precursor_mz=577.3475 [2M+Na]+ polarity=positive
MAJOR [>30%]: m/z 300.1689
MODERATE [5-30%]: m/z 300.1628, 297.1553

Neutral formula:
C15H23N3O2
Which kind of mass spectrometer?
Bruker timsTOF Pro 2
Which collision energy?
20 eV
Collision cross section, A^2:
253.6
